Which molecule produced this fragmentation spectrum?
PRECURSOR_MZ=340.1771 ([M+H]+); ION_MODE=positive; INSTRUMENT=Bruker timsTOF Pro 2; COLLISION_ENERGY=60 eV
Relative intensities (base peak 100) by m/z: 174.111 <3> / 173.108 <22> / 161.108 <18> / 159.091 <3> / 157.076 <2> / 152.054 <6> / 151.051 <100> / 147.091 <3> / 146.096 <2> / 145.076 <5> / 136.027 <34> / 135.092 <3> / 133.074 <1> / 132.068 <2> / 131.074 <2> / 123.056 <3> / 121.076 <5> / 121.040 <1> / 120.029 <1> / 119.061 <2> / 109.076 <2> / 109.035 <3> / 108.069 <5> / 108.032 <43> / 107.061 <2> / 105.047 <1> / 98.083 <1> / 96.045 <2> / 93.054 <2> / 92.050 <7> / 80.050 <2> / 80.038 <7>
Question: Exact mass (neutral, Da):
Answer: 339.1695
Question: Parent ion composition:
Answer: C18H22N5O2+
Question: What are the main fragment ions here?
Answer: 173.108 C11H13N2+; 161.108 C10H13N2+; 151.051 C7H7N2O2+; 145.076 C9H9N2+; 121.076 C7H9N2+; 108.069 C6H8N2+; 92.050 C6H6N+; 80.038 C4H4N2+
Question: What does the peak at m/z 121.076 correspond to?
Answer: C7H9N2+
Question: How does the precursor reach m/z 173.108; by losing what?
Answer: C7H9N3O2
Question: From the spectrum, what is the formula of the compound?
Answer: C18H21N5O2
Question: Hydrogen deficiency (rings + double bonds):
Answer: 11
Question: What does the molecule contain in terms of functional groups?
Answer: methoxy, aniline nitrogen, urea, pyridine, pyrrolidine
Question: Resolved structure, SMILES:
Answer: COc1cncc(NC(=O)N2Cc3cccnc3N3CCCC3C2)c1
